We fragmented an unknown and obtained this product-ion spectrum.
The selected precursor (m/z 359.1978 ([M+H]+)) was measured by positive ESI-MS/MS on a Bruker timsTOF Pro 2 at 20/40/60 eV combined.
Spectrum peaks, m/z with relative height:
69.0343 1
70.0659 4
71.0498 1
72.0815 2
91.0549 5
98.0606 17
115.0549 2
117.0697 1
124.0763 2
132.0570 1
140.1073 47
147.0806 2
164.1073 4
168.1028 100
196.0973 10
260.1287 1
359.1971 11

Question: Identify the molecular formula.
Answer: C20H26N2O4
Question: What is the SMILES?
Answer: C(=O)(NC1(c2cccc(OC)c2)CC1)C1CCC(C(=O)N2CCCC2)O1
